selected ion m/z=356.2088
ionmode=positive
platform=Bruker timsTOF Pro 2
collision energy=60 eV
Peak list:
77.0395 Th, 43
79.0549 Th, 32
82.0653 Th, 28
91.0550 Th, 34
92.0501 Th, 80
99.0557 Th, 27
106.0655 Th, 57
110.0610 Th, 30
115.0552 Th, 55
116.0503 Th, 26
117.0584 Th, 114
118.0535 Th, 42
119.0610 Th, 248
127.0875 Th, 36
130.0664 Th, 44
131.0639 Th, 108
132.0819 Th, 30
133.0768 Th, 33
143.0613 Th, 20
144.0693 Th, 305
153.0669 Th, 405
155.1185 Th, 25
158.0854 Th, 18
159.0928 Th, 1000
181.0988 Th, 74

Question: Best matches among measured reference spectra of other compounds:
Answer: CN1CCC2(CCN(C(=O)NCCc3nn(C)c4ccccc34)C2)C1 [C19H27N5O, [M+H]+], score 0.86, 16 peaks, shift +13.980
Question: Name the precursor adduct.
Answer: [M+H]+
Question: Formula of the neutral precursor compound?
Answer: C19H25N5O2
Question: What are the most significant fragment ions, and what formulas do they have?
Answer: 159.0928 C10H11N2+, 153.0669 C7H9N2O2+, 144.0693 C9H8N2+, 119.0610 C7H7N2+, 92.0501 C6H6N+
Question: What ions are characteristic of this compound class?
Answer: 77.0395 = phenyl
Question: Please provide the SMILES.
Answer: c1(CCNC(=O)N2CC(NC(=O)C3CCC3)C2)nn(C)c2ccccc12
Question: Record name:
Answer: 3-cyclobutaneamido-N-[2-(1-methyl-1H-indazol-3-yl)ethyl]azetidine-1-carboxamide
